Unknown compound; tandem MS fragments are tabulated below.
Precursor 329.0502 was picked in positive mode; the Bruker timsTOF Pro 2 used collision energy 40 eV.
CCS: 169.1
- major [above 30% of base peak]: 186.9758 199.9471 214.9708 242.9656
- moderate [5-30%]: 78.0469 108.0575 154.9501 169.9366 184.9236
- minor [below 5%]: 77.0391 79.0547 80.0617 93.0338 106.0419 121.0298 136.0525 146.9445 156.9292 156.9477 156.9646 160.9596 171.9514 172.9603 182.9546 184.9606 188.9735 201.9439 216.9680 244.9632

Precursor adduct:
[M+H]+
Formula:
C13H17BrN2O3
Any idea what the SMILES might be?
COc1cc(C(=O)N2CCNCC2)cc(OC)c1Br
